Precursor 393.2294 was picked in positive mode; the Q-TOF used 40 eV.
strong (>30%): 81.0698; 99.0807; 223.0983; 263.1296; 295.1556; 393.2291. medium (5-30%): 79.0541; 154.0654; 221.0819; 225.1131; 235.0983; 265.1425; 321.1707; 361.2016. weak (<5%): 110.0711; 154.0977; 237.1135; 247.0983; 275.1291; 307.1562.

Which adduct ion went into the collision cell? [M+H]+. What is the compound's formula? C23H28N4O2. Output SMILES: COC1(C)CN(c2nnc(-c3cccc4ccccc34)n2CC2CCCCO2)C1.
